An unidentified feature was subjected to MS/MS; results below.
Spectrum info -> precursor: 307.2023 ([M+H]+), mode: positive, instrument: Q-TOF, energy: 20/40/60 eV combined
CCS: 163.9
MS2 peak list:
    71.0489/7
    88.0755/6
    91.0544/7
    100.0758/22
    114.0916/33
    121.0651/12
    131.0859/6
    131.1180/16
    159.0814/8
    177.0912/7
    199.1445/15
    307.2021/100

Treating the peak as [M+H]+ leaves a neutral of 307.2023 - 1.0073 = 306.1950 Da.
Exam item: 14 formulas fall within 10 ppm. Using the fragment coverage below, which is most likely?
C10H26N8OS 0.0 ppm, 76%
C14H27FN2O4 -1.5 ppm, 77%
C17H26N2O3 +2.2 ppm, 100%
C11H27N6O2P +5.6 ppm, 71%
C10H23FN8O2 +7.3 ppm, 82%
Looks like C17H26N2O3 is the answer: fragments fit, +2.2 ppm, RDBE 6.
Breaking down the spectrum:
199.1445 C10H19N2O2+, loss of C7H8O
131.1180 C6H15N2O+, loss of C11H12O2
121.0651 C8H9O+, loss of C9H18N2O2
114.0916 C6H12NO+, loss of C11H15NO2
100.0758 C5H10NO+, loss of C12H17NO2; methylene-morpholinium
Bond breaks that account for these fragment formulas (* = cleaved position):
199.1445 *CCCC(=O)NCC1CN(C)CCO1
131.1180 *NCC1CN(C)CCO1
121.0651 *COc1ccccc1C
114.0916 *CC1CN(C)CCO1
Conclusion: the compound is Cc1ccccc1OCCCC(=O)NCC1CN(C)CCO1, formula C17H26N2O3.
